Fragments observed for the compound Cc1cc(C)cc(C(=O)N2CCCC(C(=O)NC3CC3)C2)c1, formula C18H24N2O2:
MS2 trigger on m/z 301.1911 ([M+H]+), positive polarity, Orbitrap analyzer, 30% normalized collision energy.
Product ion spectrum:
| m/z | rel. int. | ion |
|---|---|---|
| 133.0645 | 999 | C9H9O+ |
| 151.1227 | 114 | C9H15N2+ |
| 216.1381 | 50 | C14H18NO+ |
| 244.1330 | 184 | C15H18NO2+ |
| 301.1913 | 31 | C18H25N2O2+ |
